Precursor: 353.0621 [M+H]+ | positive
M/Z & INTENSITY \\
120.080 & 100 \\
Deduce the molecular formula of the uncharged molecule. C15H16N2O4S2
Exercise: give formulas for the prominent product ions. 120.080 C8H10N+
Inferred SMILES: O=C(O)c1cc(S(=O)(=O)N2CCN(c3ccccc3)CC2)cs1
Instrument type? Orbitrap ID-X
Energy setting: 60% (normalized)
